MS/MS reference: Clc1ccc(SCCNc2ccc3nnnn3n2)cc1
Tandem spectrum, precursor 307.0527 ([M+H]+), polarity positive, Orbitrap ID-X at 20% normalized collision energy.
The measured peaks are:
mz: 54.0337, int: 36;
mz: 107.0603, int: 5;
mz: 108.0680, int: 18;
mz: 135.0665, int: 3;
mz: 136.0341, int: 9 C8H8S+;
mz: 140.0402, int: 10;
mz: 142.9717, int: 18 C6H4ClS+;
mz: 156.9873, int: 8 C7H6ClS+;
mz: 171.0030, int: 100 C8H8ClS+;
mz: 222.0139, int: 2;
mz: 223.0099, int: 5;
mz: 307.0529, int: 83 C12H12ClN6S+
